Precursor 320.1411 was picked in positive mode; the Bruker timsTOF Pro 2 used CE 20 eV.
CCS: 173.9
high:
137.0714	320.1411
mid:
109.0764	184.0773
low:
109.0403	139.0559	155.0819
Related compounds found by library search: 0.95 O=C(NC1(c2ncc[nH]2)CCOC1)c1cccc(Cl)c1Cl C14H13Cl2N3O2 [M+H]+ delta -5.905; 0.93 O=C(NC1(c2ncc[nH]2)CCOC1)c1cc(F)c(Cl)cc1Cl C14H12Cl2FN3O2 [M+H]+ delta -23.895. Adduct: [M+H]+. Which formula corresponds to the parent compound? C16H18FN3O3. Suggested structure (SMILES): Cc1ccc(F)c(OCC(=O)NC2(c3ncc[nH]3)CCOC2)c1.
